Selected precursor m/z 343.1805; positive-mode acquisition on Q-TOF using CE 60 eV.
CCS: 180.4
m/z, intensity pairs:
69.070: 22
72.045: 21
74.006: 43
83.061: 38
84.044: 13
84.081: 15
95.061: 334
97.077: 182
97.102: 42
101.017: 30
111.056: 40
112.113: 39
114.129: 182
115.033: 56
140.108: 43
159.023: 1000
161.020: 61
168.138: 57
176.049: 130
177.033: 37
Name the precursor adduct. [M+H]+
State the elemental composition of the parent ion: C15H27N4O3S+
Fragment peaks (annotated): 114.129 C7H16N+; 97.077 C5H9N2+; 95.061 C5H7N2+
What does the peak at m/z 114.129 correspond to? C7H16N+
Precursor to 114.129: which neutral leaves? C8H11N3O3S
Provide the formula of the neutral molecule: C15H26N4O3S
Sum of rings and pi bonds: 5
Please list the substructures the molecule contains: amide, sulfonamide, piperidine, imidazole
Structural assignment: CCC1CCCCN1C(=O)CCNS(=O)(=O)c1cn(C)c(C)n1
